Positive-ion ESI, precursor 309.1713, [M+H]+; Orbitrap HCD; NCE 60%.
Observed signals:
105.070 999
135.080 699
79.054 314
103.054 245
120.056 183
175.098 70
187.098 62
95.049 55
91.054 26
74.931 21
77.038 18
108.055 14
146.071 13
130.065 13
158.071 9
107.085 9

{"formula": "C18H20N4O", "smiles": "COc1cccc(CCNc2nccn3nc(C4CC4)cc23)c1", "name": "2-cyclopropyl-N-[2-(3-methoxyphenyl)ethyl]pyrazolo[1,5-a]pyrazin-4-amine"}
